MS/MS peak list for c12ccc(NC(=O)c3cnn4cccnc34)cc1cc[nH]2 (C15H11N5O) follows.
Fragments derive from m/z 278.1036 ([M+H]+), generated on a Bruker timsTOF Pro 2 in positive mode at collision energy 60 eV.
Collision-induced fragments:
146.0359 100 [C7H4N3O+]
118.0407 68 [C6H4N3+]
91.0301 33
79.0301 6
116.0502 5 [C8H6N+]
89.0396 5
CCS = 162.8
